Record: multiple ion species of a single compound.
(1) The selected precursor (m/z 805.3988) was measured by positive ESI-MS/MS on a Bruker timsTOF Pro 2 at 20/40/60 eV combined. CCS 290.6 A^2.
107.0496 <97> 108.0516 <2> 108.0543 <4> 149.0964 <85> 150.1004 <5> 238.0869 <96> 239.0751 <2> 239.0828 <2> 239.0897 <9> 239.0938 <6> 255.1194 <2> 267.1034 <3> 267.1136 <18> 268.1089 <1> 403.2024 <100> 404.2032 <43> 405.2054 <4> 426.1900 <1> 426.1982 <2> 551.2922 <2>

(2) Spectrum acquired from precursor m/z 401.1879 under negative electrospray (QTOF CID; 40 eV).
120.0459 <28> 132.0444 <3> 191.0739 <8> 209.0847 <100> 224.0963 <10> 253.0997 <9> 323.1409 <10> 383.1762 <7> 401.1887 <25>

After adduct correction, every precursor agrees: 402.1958 from 805.3988 as [2M+H]+, 402.1952 from 401.1879 as [M-H]-.
formula	C25H26N2O3
fragments	from the [2M+H]+ precursor, 403.2024 C25H27N2O3+, 267.1136 C16H15N2O2+, 238.0869 C15H12NO2+, 149.0964 C10H13O+, 107.0496 C7H7O+
smiles	Cc1ccc(C(=O)NCc2ccc(OC(C)C)cc2)cc1NC(=O)c1ccccc1
name	3-benzamido-4-methyl-N-{[4-(propan-2-yloxy)phenyl]methyl}benzamide
